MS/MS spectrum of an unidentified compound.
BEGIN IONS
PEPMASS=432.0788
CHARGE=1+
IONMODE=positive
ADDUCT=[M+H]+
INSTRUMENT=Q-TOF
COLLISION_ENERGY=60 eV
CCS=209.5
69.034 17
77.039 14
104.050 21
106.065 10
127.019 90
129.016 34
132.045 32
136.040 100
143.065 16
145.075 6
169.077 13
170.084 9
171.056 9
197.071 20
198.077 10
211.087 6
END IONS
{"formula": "C20H18ClN3O4S", "smiles": "Cc1ccc(NC(=O)c2cc(C3CC3)on2)cc1S(=O)(=O)Nc1ccccc1Cl"}
